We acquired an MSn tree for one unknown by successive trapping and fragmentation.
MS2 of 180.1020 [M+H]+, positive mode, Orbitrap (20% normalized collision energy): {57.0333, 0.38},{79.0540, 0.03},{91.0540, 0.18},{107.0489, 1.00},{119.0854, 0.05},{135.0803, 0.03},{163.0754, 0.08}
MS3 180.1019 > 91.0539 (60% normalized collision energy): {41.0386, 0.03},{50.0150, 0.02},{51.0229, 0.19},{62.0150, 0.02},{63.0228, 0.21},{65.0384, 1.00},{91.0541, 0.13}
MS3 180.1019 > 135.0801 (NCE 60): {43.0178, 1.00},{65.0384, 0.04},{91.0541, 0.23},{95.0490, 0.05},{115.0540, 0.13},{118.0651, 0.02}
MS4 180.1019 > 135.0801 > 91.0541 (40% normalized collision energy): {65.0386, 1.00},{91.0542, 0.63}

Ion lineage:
C10H14NO2+ -(C3H7NO2)-> C7H7+
C10H14NO2+ -(CH3NO)-> C9H11O+ -(C2H4O)-> C7H7+
FORMULA: C10H13NO2
SMILES: CC(C(=O)O)C(N)c1ccccc1
